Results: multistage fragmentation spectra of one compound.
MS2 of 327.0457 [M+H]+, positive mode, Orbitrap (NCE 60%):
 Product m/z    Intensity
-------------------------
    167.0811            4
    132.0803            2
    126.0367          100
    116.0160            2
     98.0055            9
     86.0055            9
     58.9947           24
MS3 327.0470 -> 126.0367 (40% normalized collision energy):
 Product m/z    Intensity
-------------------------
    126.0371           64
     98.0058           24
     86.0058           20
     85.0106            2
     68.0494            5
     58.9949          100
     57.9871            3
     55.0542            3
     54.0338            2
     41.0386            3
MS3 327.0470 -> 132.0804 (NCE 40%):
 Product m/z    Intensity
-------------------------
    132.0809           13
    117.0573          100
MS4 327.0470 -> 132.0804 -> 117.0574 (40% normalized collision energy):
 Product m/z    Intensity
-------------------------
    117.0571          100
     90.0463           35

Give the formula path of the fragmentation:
C13H15N2O4S2+ -(C7H7NO4S)-> C6H8NS+
Question: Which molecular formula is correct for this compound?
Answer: C13H14N2O4S2
Question: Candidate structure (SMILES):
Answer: CC(C)(NS(=O)(=O)c1cccc(C(=O)O)c1)c1nccs1
